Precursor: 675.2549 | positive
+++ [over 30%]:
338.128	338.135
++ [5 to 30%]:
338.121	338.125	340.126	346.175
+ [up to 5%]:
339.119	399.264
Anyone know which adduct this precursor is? [2M+H]+. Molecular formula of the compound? C19H16FN3O2. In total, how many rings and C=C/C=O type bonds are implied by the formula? 13. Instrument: Bruker timsTOF Pro 2. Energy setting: 20 eV. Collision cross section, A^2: 256.4.
